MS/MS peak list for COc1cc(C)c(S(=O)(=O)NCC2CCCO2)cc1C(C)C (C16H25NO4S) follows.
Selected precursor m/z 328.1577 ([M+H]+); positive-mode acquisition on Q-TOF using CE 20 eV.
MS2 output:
227.074	100	C11H15O3S+
163.113	64	C11H15O+
84.081	45	C5H10N+
179.107	17
328.158	13	C16H26NO4S+
191.119	7
229.072	7
133.101	5	C10H13+
100.076	3	C5H10NO+
164.038	2	C5H10NO3S+
131.086	2	C10H11+
